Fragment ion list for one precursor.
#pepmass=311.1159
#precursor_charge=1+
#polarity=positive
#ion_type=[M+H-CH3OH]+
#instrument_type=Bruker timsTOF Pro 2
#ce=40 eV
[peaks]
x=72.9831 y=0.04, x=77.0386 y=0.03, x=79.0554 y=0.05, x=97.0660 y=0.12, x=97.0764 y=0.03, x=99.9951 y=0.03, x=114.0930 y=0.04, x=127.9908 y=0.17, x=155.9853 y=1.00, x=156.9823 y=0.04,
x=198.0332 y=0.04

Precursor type [M+H-CH3OH]+; M(neutral) = 311.1159 + 31.0189 = 342.1348 Da.
Searched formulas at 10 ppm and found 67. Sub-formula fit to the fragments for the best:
C16H23ClN2O4 +0.6 ppm, 100%
C15H23N2O5P +1.1 ppm, 100%
C14H19FN4O5 +2.6 ppm, 98%
C12H21F3N4O2S +3.2 ppm, 95%
C10H18N10O2S +3.9 ppm, 95%
Fragment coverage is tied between C16H23ClN2O4 and C15H23N2O5P; the assignment is C16H23ClN2O4 (+0.6 ppm, RDBE 6).
Fragment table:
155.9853 C6H3ClNO2+, loss of C9H17NO
127.9908 C5H3ClNO+, loss of C10H17NO2
114.0930 C6H12NO+, loss of C9H8ClNO2
97.0660 C6H9O+, loss of C9H11ClN2O2
79.0554 C6H7+, loss of C9H13ClN2O3
Observed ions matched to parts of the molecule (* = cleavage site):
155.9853 *Oc1ncc(C(*)=O)cc1Cl
127.9908 *Oc1ncc(*)cc1Cl
114.0930 *NCC1(*)CCOCC1
97.0660 *CC1(*)CCOCC1
Pretty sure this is COC1(CNC(=O)c2cnc(OC(C)C)c(Cl)c2)CCOCC1 - formula checks out as C16H23ClN2O4.
